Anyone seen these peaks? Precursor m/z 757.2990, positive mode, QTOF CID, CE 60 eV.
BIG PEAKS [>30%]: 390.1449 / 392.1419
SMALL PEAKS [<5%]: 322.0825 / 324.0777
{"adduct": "[2M+Na]+", "formula": "C19H26ClNO4", "precursor_ion": "C38H52Cl2N2NaO8+"}
